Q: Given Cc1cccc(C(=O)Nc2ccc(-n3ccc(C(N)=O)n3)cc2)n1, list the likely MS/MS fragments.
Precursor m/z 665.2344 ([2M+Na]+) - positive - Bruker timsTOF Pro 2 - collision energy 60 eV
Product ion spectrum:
30-100%: 162.0938, 344.1110
5-30%: 118.0727
